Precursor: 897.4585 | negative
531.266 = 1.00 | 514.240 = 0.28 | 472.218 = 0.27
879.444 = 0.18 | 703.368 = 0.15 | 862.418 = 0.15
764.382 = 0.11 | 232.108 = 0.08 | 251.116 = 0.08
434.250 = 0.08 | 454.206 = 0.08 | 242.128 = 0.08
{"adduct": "[M-H]-", "neutral_mass": "898.4661", "formula": "C41H62N12O11", "fragments": "879.444 C41H59N12O10-; 862.418 C41H56N11O10-; 764.382 C36H50N11O8-", "neutral_losses": "H2O (water) to 879.444", "class": "Organic acids and derivatives > Carboxylic acids and derivatives > Amino acids, peptides, and analogues", "smiles": "CCC(C)C(NC(=O)C(Cc1ccc(O)cc1)NC(=O)C(NC(=O)C(CCCN=C(N)N)NC(=O)C(N)CC(=O)O)C(C)C)C(=O)NC(Cc1cnc[nH]1)C(=O)N1CCCC1C(=O)O", "name": "Angiotensin (1-7)", "instrument": "Orbitrap ID-X", "collision_energy": "NCE 30"}
